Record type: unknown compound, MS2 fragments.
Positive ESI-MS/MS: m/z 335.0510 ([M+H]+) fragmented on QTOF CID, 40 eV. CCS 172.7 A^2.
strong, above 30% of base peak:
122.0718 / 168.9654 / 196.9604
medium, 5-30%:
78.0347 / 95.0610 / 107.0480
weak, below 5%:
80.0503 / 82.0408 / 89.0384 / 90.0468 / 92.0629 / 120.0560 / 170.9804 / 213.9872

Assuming [M+H]+, subtracting the adduct gives 335.0510 - 1.0073 = 334.0437 Da for the neutral.
Allowing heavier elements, C14H15BrN4O fits at +2.4 ppm (RDBE 9).
Main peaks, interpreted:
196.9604 C8H6BrO+, loss of C6H10N4
168.9654 C7H6Br+, loss of C7H10N4O
122.0718 C6H8N3+, loss of C8H8BrNO
90.0468 C7H6+, loss of C7H10BrN4O
78.0347 C5H4N+, loss of C9H12BrN3O
Possible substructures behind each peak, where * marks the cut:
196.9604 *C(=O)c1ccc(C)c(Br)c1
168.9654 *c1ccc(C)c(Br)c1
122.0718 *C1(c2nnc[nH]2)CCC1
90.0468 *c1ccc(C)c(*)c1
Identity: 3-bromo-4-methyl-N-[1-(4H-1,2,4-triazol-3-yl)cyclobutyl]benzamide, C14H15BrN4O, structure Cc1ccc(C(=O)NC2(c3nnc[nH]3)CCC2)cc1Br.
